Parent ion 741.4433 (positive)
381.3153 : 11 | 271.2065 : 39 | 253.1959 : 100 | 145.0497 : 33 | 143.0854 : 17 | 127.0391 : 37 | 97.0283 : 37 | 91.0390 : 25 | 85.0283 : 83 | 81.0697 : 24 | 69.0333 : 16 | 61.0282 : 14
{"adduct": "[M+H-H2O]+", "neutral_mass": "758.4453", "formula": "C39H66O14", "np_class": "Terpenoids > Steroids > Furostane steroids", "smiles": "CC(C)CCC1(O)OC2C(O)C3C4CCC5CC(OC6OC(CO)C(O)C(O)C6OC6OC(CO)C(O)C(O)C6O)CCC5(C)C4CCC3(C)C2C1C", "name": "Anemarrhenasaponin I", "main_family": "Asparagaceae", "instrument": "Orbitrap ID-X", "collision_energy": "merged NCE 20/30/60"}
